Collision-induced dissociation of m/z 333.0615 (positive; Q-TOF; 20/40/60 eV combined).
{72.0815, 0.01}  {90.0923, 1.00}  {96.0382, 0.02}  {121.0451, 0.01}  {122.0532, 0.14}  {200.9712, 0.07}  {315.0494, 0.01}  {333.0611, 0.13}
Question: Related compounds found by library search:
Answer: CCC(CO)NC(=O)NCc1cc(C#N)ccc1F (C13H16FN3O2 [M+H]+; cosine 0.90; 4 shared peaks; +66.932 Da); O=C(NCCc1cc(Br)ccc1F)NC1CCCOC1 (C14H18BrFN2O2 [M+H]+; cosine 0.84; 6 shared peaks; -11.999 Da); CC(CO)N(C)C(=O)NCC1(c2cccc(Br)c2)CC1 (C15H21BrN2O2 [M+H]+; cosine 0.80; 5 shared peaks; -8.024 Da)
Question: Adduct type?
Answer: [M+H]+
Question: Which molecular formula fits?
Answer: C13H18BrFN2O2
Question: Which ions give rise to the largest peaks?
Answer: 200.9712 C8H7BrF+; 122.0532 C8H7F+; 90.0923 C4H12NO+
Question: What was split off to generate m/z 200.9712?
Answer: C5H12N2O2
Question: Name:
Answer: 1-[2-(3-bromo-4-fluorophenyl)ethyl]-3-[(2S)-1-hydroxybutan-2-yl]urea
Question: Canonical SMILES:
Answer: CCC(CO)NC(=O)NCCc1ccc(F)c(Br)c1
